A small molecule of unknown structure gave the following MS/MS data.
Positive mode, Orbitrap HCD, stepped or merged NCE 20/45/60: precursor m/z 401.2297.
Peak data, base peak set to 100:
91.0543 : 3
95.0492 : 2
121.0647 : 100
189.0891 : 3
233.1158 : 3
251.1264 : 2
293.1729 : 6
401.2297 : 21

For [M+H]+ the neutral molecule weighs 401.2297 - 1.0073 = 400.2224.
formula_candidates=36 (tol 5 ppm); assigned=C20H28N6O3; error=+0.3 ppm; rdbe=10
Assigned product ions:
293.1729 C13H21N6O2+, loss of C7H8O
189.0891 C8H9N6+, loss of C12H20O3
121.0647 C8H9O+, loss of C12H20N6O2; methoxybenzyl
ID: COc1ccc(CNc2nc(N(CCO)CCO)nc3c2ncn3C(C)C)cc1  FORMULA: C20H28N6O3
Similar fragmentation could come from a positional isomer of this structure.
